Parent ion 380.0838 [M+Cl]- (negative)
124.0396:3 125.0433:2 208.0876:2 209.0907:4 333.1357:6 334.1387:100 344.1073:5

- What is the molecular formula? C17H19N3O3S
- Losses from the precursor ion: ClH (hydrogen chloride) to 344.1073
- RDBE: 10
- Resolved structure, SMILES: Cc1ccc(CC(=O)Nc2cccc(N3CCCS3(=O)=O)c2)cn1
- MS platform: Orbitrap ID-X
- Which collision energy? NCE 20%
